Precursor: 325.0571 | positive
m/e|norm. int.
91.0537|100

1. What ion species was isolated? [M+H]+
2. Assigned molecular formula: C16H12N4S2
3. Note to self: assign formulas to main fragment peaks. 91.0537 C7H7+
4. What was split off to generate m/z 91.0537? C9H6N4S2
5. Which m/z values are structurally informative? 91.0537 = benzyl/tropylium
6. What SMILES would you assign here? c1(-c2csc(NCc3ccccc3)n2)ccc2nsnc2c1
7. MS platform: Orbitrap ID-X
8. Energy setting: NCE 45
